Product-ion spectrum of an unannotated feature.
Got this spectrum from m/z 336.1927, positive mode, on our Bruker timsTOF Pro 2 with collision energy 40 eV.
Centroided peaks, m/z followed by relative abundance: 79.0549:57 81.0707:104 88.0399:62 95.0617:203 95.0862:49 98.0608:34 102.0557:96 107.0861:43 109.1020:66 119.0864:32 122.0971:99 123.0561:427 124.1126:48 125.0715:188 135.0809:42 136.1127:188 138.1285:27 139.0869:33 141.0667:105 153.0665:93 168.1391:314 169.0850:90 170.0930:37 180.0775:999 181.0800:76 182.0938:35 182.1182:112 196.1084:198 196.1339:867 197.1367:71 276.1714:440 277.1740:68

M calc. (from [M+H]+): 336.1927 - 1.0073 = 335.1854 Da
Within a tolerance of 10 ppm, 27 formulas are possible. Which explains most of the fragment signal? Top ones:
C17H25N3O4 +2.7 ppm, 92%
C11H26N7O3P +5.8 ppm, 78%
C10H22FN9O3 +7.3 ppm, 81%
C12H23F2N7O2 -8.1 ppm, 80%
C13H27FN5O2P -9.6 ppm, 80%
Formula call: C17H25N3O4 | +2.7 ppm | RDBE 7
How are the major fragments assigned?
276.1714 C15H22N3O2+, loss of C2H4O2
196.1339 C11H18NO2+, loss of C6H8N2O2
180.0775 C8H10N3O2+, loss of C9H16O2
168.1391 C10H18NO+, loss of C7H8N2O3
123.0561 C6H7N2O+, loss of C11H19NO3
Fragment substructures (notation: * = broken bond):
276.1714 *C1CC2CCCCC2N1Cc1cc(=O)n(C)c(=O)n1C
196.1339 *CN1C(C(=O)OC)CC2CCCCC21
168.1391 *CN1C(C(*)=O)CC2CCCCC21
Candidate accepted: O=c1cc(CN2C(C(=O)OC)CC3CCCCC32)n(C)c(=O)n1C, C17H25N3O4.
